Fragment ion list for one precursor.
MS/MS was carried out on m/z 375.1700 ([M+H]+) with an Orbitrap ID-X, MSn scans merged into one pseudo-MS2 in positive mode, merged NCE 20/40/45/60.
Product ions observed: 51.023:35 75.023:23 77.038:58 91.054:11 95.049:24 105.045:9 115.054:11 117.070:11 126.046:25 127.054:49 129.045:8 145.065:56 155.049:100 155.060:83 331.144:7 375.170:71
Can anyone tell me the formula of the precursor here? C23H23N2O3+
The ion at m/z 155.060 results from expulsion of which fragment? C13H16O3
Which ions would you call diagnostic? 77.038 = phenyl
Determine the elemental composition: C23H22N2O3
Can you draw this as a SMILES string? COc1cc(NC(=O)c2cccc3ccccc23)ccc1N1CCCCC1=O
